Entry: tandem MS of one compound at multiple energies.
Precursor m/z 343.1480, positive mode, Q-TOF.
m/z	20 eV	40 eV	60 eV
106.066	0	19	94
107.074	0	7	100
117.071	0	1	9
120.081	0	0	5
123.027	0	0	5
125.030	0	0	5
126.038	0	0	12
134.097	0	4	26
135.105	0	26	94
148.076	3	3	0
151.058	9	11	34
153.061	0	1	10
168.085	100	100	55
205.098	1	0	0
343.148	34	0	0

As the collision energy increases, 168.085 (C9H14NS+) gives way to 107.074 (C7H9N+) as the dominant ion.
Adduct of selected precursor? [M+H]+. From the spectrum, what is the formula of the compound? C19H22N2O2S. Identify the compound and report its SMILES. CC(=O)Nc1ccc(CC(=O)Nc2sc3c(c2C)CCCC3)cc1.
